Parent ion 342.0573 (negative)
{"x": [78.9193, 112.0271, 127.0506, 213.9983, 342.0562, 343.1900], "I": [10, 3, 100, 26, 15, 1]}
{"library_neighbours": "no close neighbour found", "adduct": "[M-H]-", "formula": "C12H18BrN5O2", "diagnostic_ions": "78.9193 = bromide", "groups": "amide, pyrimidine, aryl bromide", "smiles": "Brc1cnc(NC(C)C)nc1C(=O)NC(C)C(=O)NC", "instrument": "Bruker timsTOF Pro 2", "collision_energy": "20 eV", "ccs": "176.1"}
